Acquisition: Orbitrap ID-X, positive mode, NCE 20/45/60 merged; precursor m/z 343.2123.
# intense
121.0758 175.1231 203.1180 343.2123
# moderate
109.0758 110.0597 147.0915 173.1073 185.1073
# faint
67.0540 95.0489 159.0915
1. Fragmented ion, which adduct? [M+H]+
2. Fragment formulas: 203.1180 C12H15N2O+, 175.1231 C11H15N2+, 121.0758 C7H9N2+
3. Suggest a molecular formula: C19H26N4O2
4. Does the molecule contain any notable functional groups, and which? amide; lactam; aniline nitrogen; pyridine; piperidine; piperazine
5. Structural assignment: C1CC1N1CCN(C(=O)C2CCN(c3ccc(C)cn3)CC2)CC1=O
